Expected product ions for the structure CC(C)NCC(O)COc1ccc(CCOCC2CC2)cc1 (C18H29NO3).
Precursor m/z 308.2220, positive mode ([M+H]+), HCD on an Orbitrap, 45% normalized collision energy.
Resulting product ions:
mz,intensity,formula
308.223,6,C18H30NO3+
177.091,14,C11H13O2+
161.096,17,C11H13O+
159.080,19,C11H11O+
151.075,7,C9H11O2+
147.080,6,C10H11O+
133.065,23,C9H9O+
131.085,7,C10H11+
121.065,41,C8H9O+
116.107,70,C6H14NO+
105.070,12,C8H9+
98.096,64,C6H12N+
91.054,11,C7H7+
84.081,9,C5H10N+
74.060,88,C3H8NO+
72.081,100,C4H10N+
58.065,16,C3H8N+
56.049,90,C3H6N+
55.054,98,C4H7+
44.049,7,C2H6N+
